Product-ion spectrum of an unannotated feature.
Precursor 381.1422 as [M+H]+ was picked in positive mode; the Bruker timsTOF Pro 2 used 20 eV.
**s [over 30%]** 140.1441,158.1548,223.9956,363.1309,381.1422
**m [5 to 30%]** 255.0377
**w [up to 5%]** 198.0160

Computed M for [M+H]+: 381.1422 - 1.0073 = 380.1349
Only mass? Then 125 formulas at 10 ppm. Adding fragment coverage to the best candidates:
C14H25N2O8P +0.2 ppm, 100%
C15H25ClN2O7 -0.3 ppm, 100%
C17H24N4O2S2 +2.3 ppm, 100%
Spectrum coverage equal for C17H24N4O2S2 and C14H25N2O8P. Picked C17H24N4O2S2, +2.3 ppm, RDBE 8.
Given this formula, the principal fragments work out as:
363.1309 C17H23N4OS2+, loss of water (H2O)
255.0377 C9H11N4OS2+, loss of C8H14O
223.9956 C8H6N3OS2+, loss of C9H19NO
158.1548 C9H20NO+, loss of C8H5N3OS2
140.1441 C9H18N+, loss of C8H7N3O2S2
Best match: Cc1ccsc1-c1nsc(NC(=O)N(C)CC2(O)CCCCCC2)n1 [C17H24N4O2S2]
